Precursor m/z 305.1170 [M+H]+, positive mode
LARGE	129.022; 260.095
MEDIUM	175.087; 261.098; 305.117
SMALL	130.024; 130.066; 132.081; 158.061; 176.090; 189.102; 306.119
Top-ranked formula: C15H17ClN4O
Substructure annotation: amide; tertiary amine; benzene ring; pyrazole; aryl chloride
Best-matching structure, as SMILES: Cn1ncc(Cl)c1CN1Cc2ccccc2CC1C(N)=O
MS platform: Bruker timsTOF Pro 2
Energy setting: 20 eV
CCS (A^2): 164.7
